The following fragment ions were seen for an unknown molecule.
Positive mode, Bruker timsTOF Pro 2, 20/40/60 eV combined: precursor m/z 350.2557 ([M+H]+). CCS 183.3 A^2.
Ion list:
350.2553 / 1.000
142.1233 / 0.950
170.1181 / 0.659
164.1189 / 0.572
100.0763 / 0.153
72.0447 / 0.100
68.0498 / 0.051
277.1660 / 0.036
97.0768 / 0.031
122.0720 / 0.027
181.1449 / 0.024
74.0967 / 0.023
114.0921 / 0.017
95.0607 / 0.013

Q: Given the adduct [M+H]+, what is the neutral mass? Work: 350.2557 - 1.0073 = 349.2484 Da.
Even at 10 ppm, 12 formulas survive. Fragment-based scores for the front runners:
C15H32FN5O3 -1.4 ppm, 97%
C18H31N5O2 +1.9 ppm, 100%
C16H36N3O3P -2.9 ppm, 77%
The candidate C18H31N5O2 wins on explained fragment intensity; error +1.9 ppm, RDBE 6.
What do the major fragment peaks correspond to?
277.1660 C14H21N4O2+, loss of diethylamine (C4H11N)
170.1181 C9H16NO2+, loss of C9H16N4
164.1189 C9H14N3+, loss of C9H18N2O2
142.1233 C8H16NO+, loss of C10H16N4O
100.0763 C5H10NO+, loss of C13H22N4O
72.0447 C3H6NO+, loss of C15H26N4O
68.0498 C4H6N+, loss of C14H26N4O2
Fragmentation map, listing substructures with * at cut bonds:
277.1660 *C(=O)CCCC(=O)NC1CCCn2nc(C(C)C)nc21
170.1181 *C(=O)CCCC(=O)N(CC)CC
164.1189 *C1CCCn2nc(C(C)C)nc21
142.1233 *CCCC(=O)N(CC)CC
The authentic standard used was N,N-diethyl-N'-[2-(propan-2-yl)-5H,6H,7H,8H-[1,2,4]triazolo[1,5-a]pyridin-8-yl]pentanediamide, C18H31N5O2, SMILES CCN(CC)C(=O)CCCC(=O)NC1CCCn2nc(C(C)C)nc21.
Why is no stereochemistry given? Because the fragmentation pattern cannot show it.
